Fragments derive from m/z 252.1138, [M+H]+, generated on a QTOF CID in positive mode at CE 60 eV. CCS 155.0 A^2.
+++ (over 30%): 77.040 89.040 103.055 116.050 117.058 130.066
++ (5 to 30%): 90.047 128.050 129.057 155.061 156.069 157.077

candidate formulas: C15H13N3O (+2.6 ppm), C7H14F5N3O (+3.3 ppm), C9H15F2N3O3 (-6.5 ppm), C10H13F4N3 (+7.8 ppm), C8H10FN9 (+8.8 ppm); 12 CHNOPSFCl formulas within 10 ppm
formula: C15H13N3O
smiles: O=c1ccccn1Cc1ccn(-c2ccccc2)n1
